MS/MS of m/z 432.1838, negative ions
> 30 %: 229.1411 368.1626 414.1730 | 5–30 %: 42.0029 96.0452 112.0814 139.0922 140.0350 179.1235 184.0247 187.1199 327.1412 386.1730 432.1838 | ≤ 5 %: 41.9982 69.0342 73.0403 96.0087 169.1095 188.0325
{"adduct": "[M-H]-", "neutral_mass": "433.1921", "formula": "C15H27N7O8", "fragments": "414.1730 C15H24N7O7-; 327.1412 C12H19N6O5-; 229.1411 C8H17N6O2-; 184.0247 C7H6NO5-; 169.1095 C7H13N4O-; 140.0350 C6H6NO3-; 96.0452 C5H6NO-; 41.9982 CNO-", "class": "Amino acids, peptides, and analogues", "smiles": "NC(N)=NCCCC(N)C(=O)NCC(=O)NC(CC(=O)O)C(=O)NC(CO)C(=O)O", "name": "Arg-gly-asp-ser", "instrument": "Orbitrap ID-X", "collision_energy": "merged NCE 20/30/60"}
